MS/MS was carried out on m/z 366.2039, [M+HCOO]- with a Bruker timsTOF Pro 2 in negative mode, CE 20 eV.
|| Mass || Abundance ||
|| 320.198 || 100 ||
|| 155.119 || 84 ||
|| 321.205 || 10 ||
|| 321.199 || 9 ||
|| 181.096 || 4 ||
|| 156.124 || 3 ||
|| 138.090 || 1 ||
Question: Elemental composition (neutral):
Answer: C17H27N3O3
Question: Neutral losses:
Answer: CH2O2 (formic acid from the adduct) to 320.198
Question: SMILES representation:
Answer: C(=O)(CNC(=O)NC(C)c1cc(C)oc1C)NC1CCCCC1
